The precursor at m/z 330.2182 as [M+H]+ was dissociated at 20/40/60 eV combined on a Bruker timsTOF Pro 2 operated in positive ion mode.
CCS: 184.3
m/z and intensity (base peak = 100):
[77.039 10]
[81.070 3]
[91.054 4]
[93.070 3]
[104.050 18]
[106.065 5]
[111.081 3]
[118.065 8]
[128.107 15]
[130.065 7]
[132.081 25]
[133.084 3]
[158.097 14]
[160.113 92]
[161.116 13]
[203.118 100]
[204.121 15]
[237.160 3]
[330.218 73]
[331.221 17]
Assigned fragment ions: 203.118 C12H15N2O+; 160.113 C11H14N+; 132.081 C9H10N+. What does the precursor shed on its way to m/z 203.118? C7H13NO. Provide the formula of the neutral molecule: C19H27N3O2. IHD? 8. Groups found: aniline nitrogen; urea; benzene ring; piperidine; pyrrolidine. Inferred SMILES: O=C(NC1CCCN(c2ccccc2)C1)N1CCC2(CCOC2)C1.
